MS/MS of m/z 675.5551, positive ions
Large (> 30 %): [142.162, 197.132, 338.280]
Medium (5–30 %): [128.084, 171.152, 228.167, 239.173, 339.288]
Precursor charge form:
[2M+H]+
Q: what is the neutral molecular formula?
C19H35N3O2
Any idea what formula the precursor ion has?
C38H71N6O4+
Top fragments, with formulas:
338.280 C19H36N3O2+
Structure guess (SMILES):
CN(C(=O)NCCC(=O)NC1CCCCC1)C1CCCCCCC1
Which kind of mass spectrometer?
Bruker timsTOF Pro 2
Collision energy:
20/40/60 eV combined
CCS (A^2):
275.6
